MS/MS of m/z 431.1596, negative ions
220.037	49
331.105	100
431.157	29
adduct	[M-H]-
neutral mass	432.1672
formula	C20H24F4N2O4
precursor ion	C20H23F4N2O4-
smiles	CC(C)(C)OC(=O)N1CCC(C(=O)NCC(=O)c2ccc(F)c(C(F)(F)F)c2)CC1
instrument	Orbitrap ID-X
collision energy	30% (normalized)
